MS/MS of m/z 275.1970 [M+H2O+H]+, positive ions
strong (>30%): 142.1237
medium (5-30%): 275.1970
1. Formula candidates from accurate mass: C13H24N2O3 (+1.8 ppm), C11H21FN6 (-7.9 ppm), C13H24F4 (-8.8 ppm)
2. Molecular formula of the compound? C13H24N2O3
3. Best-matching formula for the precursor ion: C13H27N2O4+
4. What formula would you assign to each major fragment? 142.1237 C8H16NO+
5. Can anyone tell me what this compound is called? 3-({[1-(2-hydroxyethyl)piperidin-4-yl]methyl}(methyl)amino)oxolan-2-one
6. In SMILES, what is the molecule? CN(CC1CCN(CCO)CC1)C1CCOC1=O
7. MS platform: Bruker timsTOF Pro 2
8. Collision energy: 20 eV
9. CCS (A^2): 158.7
